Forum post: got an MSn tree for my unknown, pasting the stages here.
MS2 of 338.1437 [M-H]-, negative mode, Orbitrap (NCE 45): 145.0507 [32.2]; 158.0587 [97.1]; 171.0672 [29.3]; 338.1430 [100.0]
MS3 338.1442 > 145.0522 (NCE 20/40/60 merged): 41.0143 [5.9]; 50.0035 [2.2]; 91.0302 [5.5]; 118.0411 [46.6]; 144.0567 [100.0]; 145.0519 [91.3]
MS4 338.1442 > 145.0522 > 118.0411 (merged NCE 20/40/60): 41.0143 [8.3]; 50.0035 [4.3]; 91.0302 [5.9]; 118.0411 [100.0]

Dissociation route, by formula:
C18H20N5S- -(C11H15NS)-> C7H5N4- -(CHN)-> C6H4N3-
Question: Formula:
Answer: C18H21N5S
Question: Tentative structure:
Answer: C1CN(CCNc2ncnc3cnccc23)CCC1c1cccs1
